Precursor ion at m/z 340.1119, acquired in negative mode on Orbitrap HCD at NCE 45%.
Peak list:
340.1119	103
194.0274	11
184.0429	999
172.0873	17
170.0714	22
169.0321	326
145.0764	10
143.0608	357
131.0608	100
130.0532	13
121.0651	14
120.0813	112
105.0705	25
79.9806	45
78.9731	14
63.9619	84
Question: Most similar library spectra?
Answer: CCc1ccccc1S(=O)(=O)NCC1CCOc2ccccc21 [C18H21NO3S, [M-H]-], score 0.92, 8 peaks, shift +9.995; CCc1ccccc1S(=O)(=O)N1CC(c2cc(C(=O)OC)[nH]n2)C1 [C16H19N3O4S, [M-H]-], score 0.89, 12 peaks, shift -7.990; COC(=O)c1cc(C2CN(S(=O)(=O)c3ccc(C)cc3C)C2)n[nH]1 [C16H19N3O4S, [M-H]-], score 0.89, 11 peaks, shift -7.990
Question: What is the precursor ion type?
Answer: [M-H]-
Question: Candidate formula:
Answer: C18H19N3O2S
Question: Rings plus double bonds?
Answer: 11
Question: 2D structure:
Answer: c1(S(=O)(=O)N2CC(c3nc4ccccc4[nH]3)C2)cc(C)ccc1C
